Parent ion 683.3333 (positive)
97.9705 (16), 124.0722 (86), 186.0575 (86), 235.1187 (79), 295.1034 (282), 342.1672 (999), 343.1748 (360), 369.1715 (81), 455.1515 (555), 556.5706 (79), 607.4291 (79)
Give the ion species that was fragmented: [2M+H]+
Monoisotopic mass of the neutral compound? 341.1627
Chemical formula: C20H23NO4
Structure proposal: CCc1cccc(OCC(O)COc2ccc3c(c2)NC(=O)CC3)c1
MS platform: Bruker timsTOF Pro 2
Energy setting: 40 eV
CCS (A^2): 236.0
